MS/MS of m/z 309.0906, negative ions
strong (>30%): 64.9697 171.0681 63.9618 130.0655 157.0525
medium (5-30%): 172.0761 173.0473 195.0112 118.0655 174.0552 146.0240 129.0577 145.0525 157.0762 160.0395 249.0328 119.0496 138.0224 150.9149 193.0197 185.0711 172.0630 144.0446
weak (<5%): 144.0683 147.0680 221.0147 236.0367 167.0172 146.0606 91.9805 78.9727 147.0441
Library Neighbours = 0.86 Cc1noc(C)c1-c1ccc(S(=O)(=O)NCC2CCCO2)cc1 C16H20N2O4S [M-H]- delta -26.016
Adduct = [M-H]-
Formula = C14H18N2O4S
Fragments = 195.0112 C9H7O3S-; 172.0761 C11H10NO-; 130.0655 C9H8N-; 64.9697 HO2S-; 63.9618 O2S-
Smiles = COCCNS(=O)(=O)c1ccc(-c2c(C)noc2C)cc1
Name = 4-(3,5-DIMETHYL-1,2-OXAZOL-4-YL)-N-(2-METHOXYETHYL)BENZENE-1-SULFONAMIDE
Instrument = Orbitrap ID-X
Collision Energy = NCE 60
